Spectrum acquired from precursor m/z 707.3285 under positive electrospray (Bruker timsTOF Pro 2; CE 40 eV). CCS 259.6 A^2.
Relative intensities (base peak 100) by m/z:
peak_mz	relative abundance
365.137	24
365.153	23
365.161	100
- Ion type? [2M+Na]+
- Elemental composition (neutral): C18H22N4O3
- Give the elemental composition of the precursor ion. C36H44N8NaO6+
